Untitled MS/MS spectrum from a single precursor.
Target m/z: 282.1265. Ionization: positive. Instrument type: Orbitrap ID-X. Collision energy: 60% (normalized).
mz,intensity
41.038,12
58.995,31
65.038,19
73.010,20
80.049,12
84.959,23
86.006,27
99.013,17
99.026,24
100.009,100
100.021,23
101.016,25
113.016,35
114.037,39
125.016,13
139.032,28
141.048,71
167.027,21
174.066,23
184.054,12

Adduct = [M+H]+
Fragments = 141.048 C6H9N2S+, 113.016 C4H5N2S+, 100.009 C3H4N2S+
Formula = C13H19N3O2S
Groups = amide; aniline nitrogen; thiazole
Smiles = CC(NC(=O)c1cnc(NC2CC2)s1)C1CCOC1
